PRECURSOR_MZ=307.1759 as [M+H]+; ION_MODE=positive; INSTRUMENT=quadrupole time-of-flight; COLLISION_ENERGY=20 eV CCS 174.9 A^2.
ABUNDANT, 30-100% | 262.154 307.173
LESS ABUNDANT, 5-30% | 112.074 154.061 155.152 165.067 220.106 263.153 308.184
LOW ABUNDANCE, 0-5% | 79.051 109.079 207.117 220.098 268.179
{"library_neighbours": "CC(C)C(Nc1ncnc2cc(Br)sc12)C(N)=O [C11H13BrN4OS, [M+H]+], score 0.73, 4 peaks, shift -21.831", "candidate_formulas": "C15H30O2S2 (-0.3 ppm), C15H22N4O3 (-1.9 ppm), C14H26O7 (+2.5 ppm), C14H27ClN2O3 (-7.8 ppm); 17 CHNOPSFCl formulas within 10 ppm", "formula": "C15H22N4O3", "fragments": "262.154 C14H20N3O2+, 220.106 C11H14N3O2+, 165.067 C8H9N2O2+, 154.061 C6H8N3O2+, 112.074 C6H10NO+", "neutral_losses": "CH3NO (formamide (or NH3 + CO)) to 262.154", "smiles": "C1CCC(C(N)=O)(N(C)C(=O)c2ccc(=O)n(CCC)n2)C1"}
